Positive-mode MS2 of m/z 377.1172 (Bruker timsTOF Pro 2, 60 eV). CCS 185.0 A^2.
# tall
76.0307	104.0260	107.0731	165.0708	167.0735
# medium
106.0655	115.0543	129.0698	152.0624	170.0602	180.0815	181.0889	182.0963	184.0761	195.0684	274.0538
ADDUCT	[M+H]+
NEUTRAL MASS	376.1093
PRECURSOR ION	C18H21N2O5S+
FRAGMENTS	170.0602 C11H8NO+; 107.0731 C7H9N+; 106.0655 C7H8N+; 104.0260 C7H4O+; 76.0307 C6H4+
FORMULA	C18H20N2O5S
RDBE	10
GROUPS	carboxylic acid, amide, aniline nitrogen, sulfonamide, benzene ring
SMILES	Cc1cccc(NS(=O)(=O)c2cccc(C(=O)NCC(C)C(=O)O)c2)c1
